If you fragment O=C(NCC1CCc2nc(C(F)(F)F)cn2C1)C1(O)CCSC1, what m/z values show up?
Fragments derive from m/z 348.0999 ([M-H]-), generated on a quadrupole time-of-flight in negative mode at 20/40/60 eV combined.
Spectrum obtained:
s, >30%:
348.100	189.065	148.026
m, 5-30%:
101.007	300.096
w, <5%:
302.112	218.091	246.085	73.012	320.069	169.057
